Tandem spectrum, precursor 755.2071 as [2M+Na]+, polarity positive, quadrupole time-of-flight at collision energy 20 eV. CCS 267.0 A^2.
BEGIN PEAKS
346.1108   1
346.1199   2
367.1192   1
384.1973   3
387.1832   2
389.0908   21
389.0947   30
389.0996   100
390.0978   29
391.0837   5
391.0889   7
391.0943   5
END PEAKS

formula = C17H22N2O3S2
rdbe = 8
